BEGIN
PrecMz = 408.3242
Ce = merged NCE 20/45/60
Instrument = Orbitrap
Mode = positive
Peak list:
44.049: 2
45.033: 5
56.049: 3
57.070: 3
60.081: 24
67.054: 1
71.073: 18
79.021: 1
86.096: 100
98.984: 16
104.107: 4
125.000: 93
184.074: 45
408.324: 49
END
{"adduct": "[M]+", "diagnostic_ions": "184.074 = phosphocholine head group, 104.107 = choline, 60.081 = protonated trimethylamine, 57.070 = butyl cation", "formula": "C21H47NO4P+", "class": "Organic nitrogen compounds > Organonitrogen compounds > Quaternary ammonium salts", "groups": "quaternary ammonium; phosphate; long alkyl chain", "smiles": "C(CCCCCCCCCCCCCCC)OP(=O)(O)OCC[N+](C)(C)C", "name": "Miltefosine"}
